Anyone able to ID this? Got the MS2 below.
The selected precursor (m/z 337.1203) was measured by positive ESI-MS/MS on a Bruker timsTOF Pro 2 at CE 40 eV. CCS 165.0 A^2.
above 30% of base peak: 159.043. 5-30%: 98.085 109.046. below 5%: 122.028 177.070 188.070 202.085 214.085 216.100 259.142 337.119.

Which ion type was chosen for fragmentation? [M+H]+
Neutral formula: C14H19F3N2O2S
List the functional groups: tertiary amine; sulfonamide; benzene ring; trifluoromethyl
Suggested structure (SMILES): CS(=O)(=O)N1CCCN(Cc2ccccc2C(F)(F)F)CC1
